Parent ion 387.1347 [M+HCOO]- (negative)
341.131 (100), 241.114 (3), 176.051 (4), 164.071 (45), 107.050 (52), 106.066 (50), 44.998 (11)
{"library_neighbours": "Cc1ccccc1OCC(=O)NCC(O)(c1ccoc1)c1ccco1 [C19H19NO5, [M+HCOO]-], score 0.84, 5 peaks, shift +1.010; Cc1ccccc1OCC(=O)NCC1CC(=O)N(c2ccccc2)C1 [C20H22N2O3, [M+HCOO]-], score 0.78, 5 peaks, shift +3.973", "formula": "C19H19FN2O3", "precursor_ion": "C20H20FN2O5-", "fragments": "241.114 C15H14FN2-, 176.051 C10H7FNO-, 164.071 C9H10NO2-, 107.050 C7H7O-, 106.066 C7H8N-", "smiles": "Cc1ccccc1OCC(=O)NC1CC(=O)N(c2ccc(F)cc2)C1", "instrument": "Orbitrap ID-X", "collision_energy": "NCE 15/20/60 merged"}
